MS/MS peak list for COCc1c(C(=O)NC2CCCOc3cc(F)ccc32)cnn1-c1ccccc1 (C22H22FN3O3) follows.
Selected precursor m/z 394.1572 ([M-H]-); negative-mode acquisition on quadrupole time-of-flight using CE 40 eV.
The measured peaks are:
major (above 30% of base peak)	187.0882 157.0777 92.0505 79.0060 111.0250 94.0297
moderate (5-30%)	163.0564 302.0932 172.0648 171.0573 155.0619 143.0615
minor (below 5%)	81.0460 230.0940 394.1582 186.0669 215.0698 214.0614 91.0184 144.0449
